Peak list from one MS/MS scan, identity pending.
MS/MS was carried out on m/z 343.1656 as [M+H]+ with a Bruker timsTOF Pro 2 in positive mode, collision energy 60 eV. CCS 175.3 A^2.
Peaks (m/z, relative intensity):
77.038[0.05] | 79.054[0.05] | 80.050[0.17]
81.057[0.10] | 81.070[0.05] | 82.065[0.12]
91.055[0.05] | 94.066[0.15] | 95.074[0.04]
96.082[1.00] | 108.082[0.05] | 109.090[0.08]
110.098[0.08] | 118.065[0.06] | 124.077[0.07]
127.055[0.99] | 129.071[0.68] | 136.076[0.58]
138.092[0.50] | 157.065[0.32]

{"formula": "C19H22N2O4", "smiles": "C1CCC(O)(CC(N)=O)CN1C(=O)COc1cccc2ccccc12"}
